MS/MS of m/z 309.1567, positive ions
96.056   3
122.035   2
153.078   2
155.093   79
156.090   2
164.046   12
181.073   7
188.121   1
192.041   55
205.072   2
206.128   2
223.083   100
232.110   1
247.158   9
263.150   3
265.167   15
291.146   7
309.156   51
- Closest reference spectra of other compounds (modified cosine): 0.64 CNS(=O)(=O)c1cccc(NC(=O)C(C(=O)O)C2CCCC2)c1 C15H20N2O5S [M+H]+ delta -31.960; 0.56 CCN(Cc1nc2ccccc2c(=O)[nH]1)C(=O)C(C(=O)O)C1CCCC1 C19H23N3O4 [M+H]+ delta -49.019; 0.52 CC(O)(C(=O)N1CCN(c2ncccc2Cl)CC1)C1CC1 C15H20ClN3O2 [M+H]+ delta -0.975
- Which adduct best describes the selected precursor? [M+H]+
- Exact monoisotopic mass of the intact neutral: 308.1485
- Deduce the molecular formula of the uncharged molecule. C14H20N4O4
- Major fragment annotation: 223.083 C9H11N4O3+; 192.041 C8H6N3O3+; 155.093 C6H11N4O+
- What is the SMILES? CNC(=O)Cn1cc(NC(=O)C(C(=O)O)C2CCCC2)cn1
- Identify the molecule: 2-cyclopentyl-2-({1-[(methylcarbamoyl)methyl]-1H-pyrazol-4-yl}carbamoyl)acetic acid
- Instrument: Bruker timsTOF Pro 2
- Energy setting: 20 eV
- CCS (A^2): 179.3
